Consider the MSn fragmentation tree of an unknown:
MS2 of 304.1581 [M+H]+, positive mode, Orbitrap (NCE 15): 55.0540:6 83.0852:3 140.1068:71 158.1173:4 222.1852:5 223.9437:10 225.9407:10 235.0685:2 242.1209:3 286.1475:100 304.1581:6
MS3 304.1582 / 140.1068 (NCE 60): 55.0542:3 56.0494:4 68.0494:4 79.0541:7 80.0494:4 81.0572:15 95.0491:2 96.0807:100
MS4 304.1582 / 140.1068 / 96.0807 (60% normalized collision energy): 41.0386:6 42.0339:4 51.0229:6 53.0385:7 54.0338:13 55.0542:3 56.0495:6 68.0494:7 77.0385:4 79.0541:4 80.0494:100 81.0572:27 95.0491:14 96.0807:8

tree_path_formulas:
C14H26NO4S+, minus C6H12O3S gives C8H14NO+, minus C2H4O gives C6H10N+
Formula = C14H25NO4S
Smiles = O=C(O)CCC1CCCN(S(=O)(=O)CCC2CCC2)C1
